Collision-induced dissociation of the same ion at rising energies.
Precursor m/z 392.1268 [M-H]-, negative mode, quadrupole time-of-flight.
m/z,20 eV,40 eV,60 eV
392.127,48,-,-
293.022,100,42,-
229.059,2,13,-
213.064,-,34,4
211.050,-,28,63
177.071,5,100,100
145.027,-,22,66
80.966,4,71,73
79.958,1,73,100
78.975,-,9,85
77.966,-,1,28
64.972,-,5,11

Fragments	293.022 C10H8F3N2O3S-; 229.059 C10H8F3N2O-; 213.064 C10H8F3N2-; 211.050 C10H6F3N2-; 145.027 C7H4F3-; 79.958 O3S-; 77.966 NO2S-; 64.972 HO2S-
Formula	C16H22F3N3O3S
Smiles	FC(F)(F)c1ccc(C(=O)NCCNS(=O)(=O)N2CCC(C)CC2)cc1
